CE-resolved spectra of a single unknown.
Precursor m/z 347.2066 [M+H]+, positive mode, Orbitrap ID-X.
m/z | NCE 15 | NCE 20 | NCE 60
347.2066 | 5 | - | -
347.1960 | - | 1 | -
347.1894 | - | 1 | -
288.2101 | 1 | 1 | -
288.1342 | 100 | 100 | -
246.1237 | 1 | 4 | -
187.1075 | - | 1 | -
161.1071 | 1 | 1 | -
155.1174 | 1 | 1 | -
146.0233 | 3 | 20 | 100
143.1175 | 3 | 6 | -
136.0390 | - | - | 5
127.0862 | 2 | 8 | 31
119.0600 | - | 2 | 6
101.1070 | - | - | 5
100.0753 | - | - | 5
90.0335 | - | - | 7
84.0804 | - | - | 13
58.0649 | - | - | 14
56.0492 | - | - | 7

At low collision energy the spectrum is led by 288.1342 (C15H18N3O3+); at high energy, 146.0233 (C8H4NO2+) takes over.
- Assign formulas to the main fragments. 288.1342 C15H18N3O3+; 146.0233 C8H4NO2+; 127.0862 C6H11N2O+; 84.0804 C5H10N+; 58.0649 C3H8N+
- What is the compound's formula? C18H26N4O3
- Give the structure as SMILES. CC(=O)N1CCCN(C(=O)Nc2ccc(C(=O)NC(C)C)cc2)CC1
